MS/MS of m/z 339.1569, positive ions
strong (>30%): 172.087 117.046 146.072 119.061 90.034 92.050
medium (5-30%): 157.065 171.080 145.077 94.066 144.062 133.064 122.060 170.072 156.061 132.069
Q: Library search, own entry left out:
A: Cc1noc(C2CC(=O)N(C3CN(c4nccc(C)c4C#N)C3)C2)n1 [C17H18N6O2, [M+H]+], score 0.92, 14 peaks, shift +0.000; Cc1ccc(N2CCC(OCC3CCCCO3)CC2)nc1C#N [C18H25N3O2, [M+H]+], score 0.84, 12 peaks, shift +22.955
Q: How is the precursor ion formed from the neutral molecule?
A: [M+H]+
Q: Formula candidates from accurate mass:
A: C11H24Cl2N8 (-1.4 ppm), C17H18N6O2 (+1.5 ppm), C22H23FS (-2.4 ppm), C12H19ClN10 (+4.0 ppm), C13H26N2O6S (-4.5 ppm); 56 CHNOPSFCl formulas within 10 ppm
Q: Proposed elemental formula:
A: C17H18N6O2
Q: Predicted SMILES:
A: Cc1ccc(C#N)c(N2CC(N3CC(c4nc(C)no4)CC3=O)C2)n1
Q: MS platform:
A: Bruker timsTOF Pro 2
Q: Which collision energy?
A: 60 eV
Q: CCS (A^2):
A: 171.2
